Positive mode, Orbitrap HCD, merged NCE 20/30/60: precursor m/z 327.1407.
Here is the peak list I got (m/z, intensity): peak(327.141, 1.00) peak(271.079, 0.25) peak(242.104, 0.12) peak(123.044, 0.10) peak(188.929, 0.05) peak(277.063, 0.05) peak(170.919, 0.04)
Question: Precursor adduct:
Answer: [M+Na]+
Question: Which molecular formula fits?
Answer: C13H19F3N4O
Question: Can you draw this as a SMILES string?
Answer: CC(C)(C)n1cc(C(=O)N(CC(F)(F)F)C2CCC2)nn1
